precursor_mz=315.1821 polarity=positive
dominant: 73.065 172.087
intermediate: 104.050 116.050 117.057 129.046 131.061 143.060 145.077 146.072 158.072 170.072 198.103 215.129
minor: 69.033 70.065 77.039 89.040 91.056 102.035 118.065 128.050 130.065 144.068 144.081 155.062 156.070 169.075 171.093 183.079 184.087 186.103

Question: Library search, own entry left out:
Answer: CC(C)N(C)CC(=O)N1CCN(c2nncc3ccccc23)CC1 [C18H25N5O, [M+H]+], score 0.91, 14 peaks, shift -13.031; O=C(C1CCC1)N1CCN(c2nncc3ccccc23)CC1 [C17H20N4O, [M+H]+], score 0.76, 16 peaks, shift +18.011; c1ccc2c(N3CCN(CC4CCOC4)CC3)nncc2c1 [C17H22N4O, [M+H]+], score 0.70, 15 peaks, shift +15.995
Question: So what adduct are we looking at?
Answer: [M+H]+
Question: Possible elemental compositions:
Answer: C17H22N4O2 (+1.7 ppm), C14H26ClF3N2 (+3.7 ppm), C16H26O6 (+6.0 ppm), C14H26N4O2S (-9.0 ppm); 28 CHNOPSFCl formulas within 10 ppm
Question: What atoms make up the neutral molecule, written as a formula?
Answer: C17H22N4O2
Question: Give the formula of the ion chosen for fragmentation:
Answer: C17H23N4O2+
Question: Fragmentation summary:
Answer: 215.129 C12H15N4+, 198.103 C12H12N3+, 172.087 C10H10N3+, 170.072 C10H8N3+, 146.072 C8H8N3+, 131.061 C8H7N2+, 129.046 C8H5N2+, 73.065 C4H9O+
Question: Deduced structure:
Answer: COC(C)(C)C(=O)N1CCN(c2nncc3ccccc23)CC1
Question: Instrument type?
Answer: Bruker timsTOF Pro 2
Question: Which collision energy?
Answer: 60 eV
Question: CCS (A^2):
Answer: 168.4
